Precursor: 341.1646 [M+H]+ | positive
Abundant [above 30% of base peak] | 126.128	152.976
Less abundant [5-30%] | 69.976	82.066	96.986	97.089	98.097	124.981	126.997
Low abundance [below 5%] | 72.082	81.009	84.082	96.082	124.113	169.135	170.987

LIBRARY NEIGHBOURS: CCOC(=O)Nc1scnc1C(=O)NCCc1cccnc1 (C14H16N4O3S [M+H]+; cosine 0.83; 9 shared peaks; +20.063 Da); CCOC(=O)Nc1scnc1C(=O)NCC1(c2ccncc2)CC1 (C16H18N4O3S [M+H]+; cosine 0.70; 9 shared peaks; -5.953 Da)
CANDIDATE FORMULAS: C15H21F5N2O (-0.2 ppm), C15H24N4O3S (+1.2 ppm), C12H25FN4O4S (-2.1 ppm), C11H24N4O8 (-6.1 ppm), C17H22F2N2O3 (-7.4 ppm); 45 CHNOPSFCl formulas within 10 ppm
FORMULA: C15H24N4O3S
PRECURSOR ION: C15H25N4O3S+
DIAGNOSTIC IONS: 84.082 = tetrahydropyridinium (piperidine type)
GROUPS: amide, tertiary amine, carbamate, piperidine, thiazole
SMILES: C1CC(CNC(=O)c2ncsc2NC(=O)OCC)CCN1CC
INSTRUMENT: Bruker timsTOF Pro 2
COLLISION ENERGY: 60 eV
CCS: 179.5
